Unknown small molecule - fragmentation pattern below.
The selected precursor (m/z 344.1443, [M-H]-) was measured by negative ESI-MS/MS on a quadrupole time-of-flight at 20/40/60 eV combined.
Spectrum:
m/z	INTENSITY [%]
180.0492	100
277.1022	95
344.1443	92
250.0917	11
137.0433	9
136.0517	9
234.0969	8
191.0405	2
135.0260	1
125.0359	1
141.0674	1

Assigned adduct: [M-H]-. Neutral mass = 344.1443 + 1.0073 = 345.1516 Da.
58 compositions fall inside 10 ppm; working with C18H23N3O2S (+1.4 ppm; RDBE 9).
Annotated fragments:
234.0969 C13H16NOS-, loss of C5H6N2O
180.0492 C9H10NOS-, loss of C9H12N2O
137.0433 C8H9S-, loss of C10H13N3O2
136.0517 C6H6N3O-, loss of C12H16OS
Assigned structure Cc1ccsc1C1CC1C(=O)NC(c1nc(C2CC2)no1)C(C)C; molecular formula C18H23N3O2S.
